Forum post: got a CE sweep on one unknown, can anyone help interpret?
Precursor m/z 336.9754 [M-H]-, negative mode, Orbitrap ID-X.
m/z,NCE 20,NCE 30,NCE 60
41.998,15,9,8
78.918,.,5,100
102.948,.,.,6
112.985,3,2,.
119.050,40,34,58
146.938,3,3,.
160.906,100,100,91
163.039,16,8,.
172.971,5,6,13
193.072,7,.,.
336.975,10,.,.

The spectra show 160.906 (C4H2BrS-) as the strongest signal at low energy, with 78.918 (Br-) taking its place at high energy.
fragments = 160.906 C4H2BrS-, 78.918 Br-, 41.998 CNO-
formula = C12H11BrN4OS
name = 4-bromo-N-[1-(pyrazin-2-yl)azetidin-3-yl]thiophene-2-carboxamide
smiles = O=C(NC1CN(c2cnccn2)C1)c1cc(Br)cs1
